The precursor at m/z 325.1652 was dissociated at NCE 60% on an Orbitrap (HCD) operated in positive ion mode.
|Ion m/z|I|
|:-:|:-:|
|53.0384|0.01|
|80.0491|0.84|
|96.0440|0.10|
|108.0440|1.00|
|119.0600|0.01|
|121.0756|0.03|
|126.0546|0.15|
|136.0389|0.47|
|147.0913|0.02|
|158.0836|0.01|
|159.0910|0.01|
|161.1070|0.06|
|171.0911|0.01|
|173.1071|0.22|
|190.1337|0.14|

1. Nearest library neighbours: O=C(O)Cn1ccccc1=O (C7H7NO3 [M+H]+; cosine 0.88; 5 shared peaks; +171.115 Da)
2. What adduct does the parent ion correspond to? [M+H]+
3. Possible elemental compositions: C15H24ClF3N2 (-0.3 ppm), C17H24O6 (+2.0 ppm), C18H20N4O2 (-2.2 ppm), C15H26F2O3S (+2.6 ppm), C10H22ClFN8O (-3.1 ppm); 17 CHNOPSFCl formulas within 5 ppm
4. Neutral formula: C18H20N4O2
5. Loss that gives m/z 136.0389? C11H15N3
6. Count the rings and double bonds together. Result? 11
7. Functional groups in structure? amide, pyridine, pyrrolidine
8. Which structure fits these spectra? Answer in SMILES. O=C(Cn1ccccc1=O)N1Cc2ncccc2N2CCCC2C1
